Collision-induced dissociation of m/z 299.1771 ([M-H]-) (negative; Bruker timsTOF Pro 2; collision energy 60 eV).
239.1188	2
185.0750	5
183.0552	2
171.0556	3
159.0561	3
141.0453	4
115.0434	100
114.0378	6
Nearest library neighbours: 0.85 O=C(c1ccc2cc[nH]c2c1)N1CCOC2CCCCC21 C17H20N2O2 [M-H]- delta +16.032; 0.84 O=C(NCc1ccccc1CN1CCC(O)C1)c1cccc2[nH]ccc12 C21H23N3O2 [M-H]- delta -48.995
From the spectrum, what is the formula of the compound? C18H24N2O2
Precursor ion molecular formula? C18H23N2O2-
Structure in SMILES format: CCN(C(=O)c1ccc2[nH]ccc2c1)C1CCOC(C)(C)C1
